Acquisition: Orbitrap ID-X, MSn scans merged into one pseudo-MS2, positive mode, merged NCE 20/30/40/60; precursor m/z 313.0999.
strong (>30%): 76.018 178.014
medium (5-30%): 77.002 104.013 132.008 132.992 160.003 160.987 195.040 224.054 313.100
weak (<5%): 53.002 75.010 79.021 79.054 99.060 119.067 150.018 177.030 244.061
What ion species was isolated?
[M+H]+
Neutral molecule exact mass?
312.0922
Which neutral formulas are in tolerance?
C15H18FO4P (-0.2 ppm), C14H14F2N2O4 (+1.5 ppm), C8H18FN6O2PS (-2.4 ppm), C18H17O3P (+3.5 ppm), C8H15F2N6O3P (+4.8 ppm); 29 CHNOPSFCl formulas within 5 ppm
Which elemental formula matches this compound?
C14H14F2N2O4
Report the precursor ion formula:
C14H15F2N2O4+
SMILES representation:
C=CCC(C)(NC(=O)c1cc2occ(C(=O)O)c2[nH]1)C(F)F
